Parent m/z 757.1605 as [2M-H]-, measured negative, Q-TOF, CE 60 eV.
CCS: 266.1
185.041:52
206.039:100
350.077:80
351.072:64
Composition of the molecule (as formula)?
C17H13N7O2S
